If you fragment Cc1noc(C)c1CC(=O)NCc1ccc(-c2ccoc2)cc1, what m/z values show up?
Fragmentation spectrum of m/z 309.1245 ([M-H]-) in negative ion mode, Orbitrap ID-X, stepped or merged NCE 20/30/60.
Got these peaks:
high: 69.034 [C4H5O-], 309.123 [C18H17N2O3-]
mid: 41.003 [C2HO-], 110.060 [C6H8NO-], 116.050 [C8H6N-], 133.040 [C7H5N2O-], 170.060 [C11H8NO-], 198.055 [C12H8NO2-]
